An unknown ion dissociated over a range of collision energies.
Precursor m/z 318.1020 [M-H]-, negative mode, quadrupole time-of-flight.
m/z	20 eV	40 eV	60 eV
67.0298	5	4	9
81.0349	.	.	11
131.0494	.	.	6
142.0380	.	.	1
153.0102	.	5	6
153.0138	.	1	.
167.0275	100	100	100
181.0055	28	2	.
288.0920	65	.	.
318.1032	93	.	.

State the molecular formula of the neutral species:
C16H18ClN3O2
Top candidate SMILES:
O=C(NCCCn1ccnc1)C1COc2ccc(Cl)cc2C1
